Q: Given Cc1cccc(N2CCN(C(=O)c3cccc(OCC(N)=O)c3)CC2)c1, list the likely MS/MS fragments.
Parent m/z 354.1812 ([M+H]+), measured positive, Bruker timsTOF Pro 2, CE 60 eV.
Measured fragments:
m/z           интенсивность
===========================
75.0236       317
77.0392       476
93.0340       464
94.0656       124
104.0499      177
105.0339      653
121.0287      999
122.0606      82
132.0450      201
133.0288      351
161.0340      113
178.0507      229
